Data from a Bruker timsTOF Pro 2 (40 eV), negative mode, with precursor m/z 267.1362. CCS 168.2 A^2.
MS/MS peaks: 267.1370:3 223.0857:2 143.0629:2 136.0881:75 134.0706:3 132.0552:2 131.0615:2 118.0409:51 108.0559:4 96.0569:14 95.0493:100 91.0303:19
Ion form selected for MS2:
[M-H]-
What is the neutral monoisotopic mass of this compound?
268.1436
Write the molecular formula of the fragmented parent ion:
C14H15N6-
Main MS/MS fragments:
136.0881 C7H10N3-; 118.0409 C6H4N3-; 96.0569 C4H6N3-; 95.0493 C4H5N3-; 91.0303 C5H3N2-
What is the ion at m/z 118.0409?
C6H4N3-
To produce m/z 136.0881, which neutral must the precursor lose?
C7H5N3
What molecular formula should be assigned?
C14H16N6
Sum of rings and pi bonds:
10
Groups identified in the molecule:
aniline nitrogen, nitrile, pyridine
Structure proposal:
n12c(C)nnc1CCC(CNc1ccc(C#N)cn1)C2
